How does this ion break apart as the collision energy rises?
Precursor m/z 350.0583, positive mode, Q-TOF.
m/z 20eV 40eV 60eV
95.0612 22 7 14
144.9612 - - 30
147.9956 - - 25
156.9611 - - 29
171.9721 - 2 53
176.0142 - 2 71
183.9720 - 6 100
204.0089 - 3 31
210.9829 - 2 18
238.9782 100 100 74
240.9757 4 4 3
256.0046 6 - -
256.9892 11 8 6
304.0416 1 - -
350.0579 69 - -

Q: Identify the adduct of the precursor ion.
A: [M+H]+
Q: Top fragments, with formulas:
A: 238.9782 C10H5Cl2N2O+; 210.9829 C9H5Cl2N2+; 144.9612 C6H3Cl2+; 95.0612 C5H7N2+
Q: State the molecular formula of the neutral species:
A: C15H13Cl2N5O
Q: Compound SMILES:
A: O=C(NCCc1cn[nH]c1)c1cn(-c2ccc(Cl)c(Cl)c2)cn1
